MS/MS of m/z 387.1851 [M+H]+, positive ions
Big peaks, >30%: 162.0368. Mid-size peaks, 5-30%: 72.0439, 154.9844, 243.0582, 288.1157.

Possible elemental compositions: C20H26N4O2S (+0.5 ppm), C20H23F5N2 (-0.8 ppm), C18H28FN2O4P (+1.9 ppm); 45 CHNOPSFCl formulas within 5 ppm
Elemental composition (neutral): C20H26N4O2S
Can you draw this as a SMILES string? COCCCNc1c(-c2cccc(C)c2)nc2sc(C(=O)N(C)C)c(C)n12
What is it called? 5-[(3-METHOXYPROPYL)AMINO]-N,N,3-TRIMETHYL-6-(3-METHYLPHENYL)IMIDAZO[2,1-B][1,3]THIAZOLE-2-CARBOXAMIDE
Which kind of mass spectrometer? Orbitrap ID-X
CE: 60% (normalized)
